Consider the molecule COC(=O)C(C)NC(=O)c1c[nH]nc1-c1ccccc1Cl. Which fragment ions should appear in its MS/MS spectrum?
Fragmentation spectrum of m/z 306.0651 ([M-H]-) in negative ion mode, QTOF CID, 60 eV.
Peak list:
mz	intensity	label
91.030	0.17
116.050	0.11
141.044	0.13
141.047	0.26
167.060	0.18
169.040	1.00
177.024	0.41	C9H6ClN2-
184.052	0.32	C10H6N3O-
